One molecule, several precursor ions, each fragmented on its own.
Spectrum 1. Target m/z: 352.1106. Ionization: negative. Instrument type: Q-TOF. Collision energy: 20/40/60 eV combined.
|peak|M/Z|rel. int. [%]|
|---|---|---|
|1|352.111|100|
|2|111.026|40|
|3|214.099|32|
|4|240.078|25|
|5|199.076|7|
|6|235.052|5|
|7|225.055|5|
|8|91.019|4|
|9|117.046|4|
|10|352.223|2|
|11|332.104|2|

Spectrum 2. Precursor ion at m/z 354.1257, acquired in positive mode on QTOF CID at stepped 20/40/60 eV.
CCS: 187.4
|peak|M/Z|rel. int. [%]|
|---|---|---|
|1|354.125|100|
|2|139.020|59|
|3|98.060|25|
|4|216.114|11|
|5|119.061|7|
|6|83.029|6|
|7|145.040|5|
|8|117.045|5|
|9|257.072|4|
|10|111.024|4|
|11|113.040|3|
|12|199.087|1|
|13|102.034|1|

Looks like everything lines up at 353.1179 from 352.1106 as [M-H]-, 353.1184 from 354.1257 as [M+H]+ neutral.
{"formula": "C19H16FN3O3", "fragments": "from the [M-H]- precursor, 240.078 C13H10N3O2-; 214.099 C12H12N3O-; 111.026 C6H4FO-; 91.019 C6H3O-", "smiles": "c1ccc(NC(=O)c2ccc(O)cc2F)cc1-c1nc(CC)cc(=O)[nH]1", "name": "N-[3-(4-ethyl-6-oxo-1,6-dihydropyrimidin-2-yl)phenyl]-2-fluoro-4-hydroxybenzamide"}
